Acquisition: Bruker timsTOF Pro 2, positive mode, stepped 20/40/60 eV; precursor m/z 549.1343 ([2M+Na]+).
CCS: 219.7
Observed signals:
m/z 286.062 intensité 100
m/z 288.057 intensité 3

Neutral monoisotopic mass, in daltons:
263.0728
Formula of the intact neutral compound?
C12H13N3O2S
Give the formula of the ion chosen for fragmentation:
C24H26N6NaO4S2+
